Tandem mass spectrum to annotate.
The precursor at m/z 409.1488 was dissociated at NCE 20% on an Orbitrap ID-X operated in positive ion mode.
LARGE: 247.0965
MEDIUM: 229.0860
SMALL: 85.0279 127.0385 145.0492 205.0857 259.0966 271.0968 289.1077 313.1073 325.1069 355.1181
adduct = [M+H]+
formula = C20H24O9
groups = ketone; phenol; alcohol; methoxy; glycoside; benzene ring
name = Torachrysone 8-O-Glucoside
smiles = COc1cc(OC2OC(CO)C(O)C(O)C2O)c2c(O)c(C(C)=O)c(C)cc2c1
